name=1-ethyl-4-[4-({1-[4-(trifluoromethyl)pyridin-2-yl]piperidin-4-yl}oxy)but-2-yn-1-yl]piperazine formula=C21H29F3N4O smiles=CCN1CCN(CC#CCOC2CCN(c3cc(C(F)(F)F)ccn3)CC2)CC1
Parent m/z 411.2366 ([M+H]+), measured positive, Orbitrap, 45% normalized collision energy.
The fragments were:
56.049 (3), 58.065 (10), 70.065 (30), 72.081 (15), 83.060 (2), 84.081 (36), 98.084 (5), 99.091 (5), 108.081 (5), 111.091 (9), 112.099 (5), 113.107 (7), 114.115 (2), 127.123 (72), 167.154 (2), 175.048 (100), 201.063 (10), 227.079 (6), 229.095 (57), 411.236 (10)
